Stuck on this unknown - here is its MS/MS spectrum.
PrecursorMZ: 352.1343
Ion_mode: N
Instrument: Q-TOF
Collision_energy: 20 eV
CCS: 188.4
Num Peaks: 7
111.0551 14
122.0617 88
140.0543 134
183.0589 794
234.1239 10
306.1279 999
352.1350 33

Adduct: [M+HCOO]-
Formula: C15H21N3O2S
Smiles: CCC(NC(=O)NC1CC(=O)N(C2CC2)C1)c1cccs1
